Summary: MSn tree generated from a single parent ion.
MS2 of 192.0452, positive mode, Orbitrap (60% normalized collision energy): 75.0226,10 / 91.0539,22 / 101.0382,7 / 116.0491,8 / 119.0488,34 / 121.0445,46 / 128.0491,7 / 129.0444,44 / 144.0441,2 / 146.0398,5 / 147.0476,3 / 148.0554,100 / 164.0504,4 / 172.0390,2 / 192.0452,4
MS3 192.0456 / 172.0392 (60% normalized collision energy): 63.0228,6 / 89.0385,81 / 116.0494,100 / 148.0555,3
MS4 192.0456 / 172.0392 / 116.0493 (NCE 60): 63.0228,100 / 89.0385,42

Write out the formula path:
C10H7FNO2+, minus FH gives C10H6NO2+, minus C2O2 gives C8H6N+
1. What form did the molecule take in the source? [M+H]+
2. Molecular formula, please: C10H6FNO2
3. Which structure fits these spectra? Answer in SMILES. c1cc(F)c(C(=O)O)c2cnccc12
4. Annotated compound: 7-fluoroisoquinoline-8-carboxylic acid
